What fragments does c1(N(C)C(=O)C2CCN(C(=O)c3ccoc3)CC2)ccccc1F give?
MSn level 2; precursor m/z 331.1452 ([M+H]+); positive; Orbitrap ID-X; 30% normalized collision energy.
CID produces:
data = [(95.0128,82),(124.0394,4),(126.0714,5),(178.0865,100),(206.0814,24)]
